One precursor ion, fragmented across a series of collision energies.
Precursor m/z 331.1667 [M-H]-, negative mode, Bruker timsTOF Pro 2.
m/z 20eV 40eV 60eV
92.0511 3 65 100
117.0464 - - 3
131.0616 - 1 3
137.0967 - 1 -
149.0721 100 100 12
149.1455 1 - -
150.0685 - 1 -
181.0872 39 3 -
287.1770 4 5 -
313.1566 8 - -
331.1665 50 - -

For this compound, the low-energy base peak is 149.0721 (C8H9N2O-) and the high-energy base peak is 92.0511 (C6H6N-).
formula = C18H24N2O4
smiles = CNC(=O)c1ccc(NC(=O)CC2(C(=O)O)CCCCCC2)cc1
